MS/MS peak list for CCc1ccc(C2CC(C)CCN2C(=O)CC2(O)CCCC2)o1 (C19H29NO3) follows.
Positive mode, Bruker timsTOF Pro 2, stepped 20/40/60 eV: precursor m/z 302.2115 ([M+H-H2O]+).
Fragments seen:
- LARGE: 109.065 [C7H9O+], 177.128 [C12H17O+]
- MEDIUM: 77.038 [C6H5+], 79.054 [C6H7+], 81.071 [C6H9+], 91.054 [C7H7+], 93.070 [C7H9+], 98.097 [C6H12N+], 107.086 [C8H11+], 131.086 [C10H11+]
- SMALL: 84.082 [C5H10N+], 105.070 [C8H9+], 107.050 [C7H7O+], 126.092 [C7H12NO+], 159.117 [C12H15+], 194.153 [C12H20NO+]
Ion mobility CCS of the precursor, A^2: 174.9
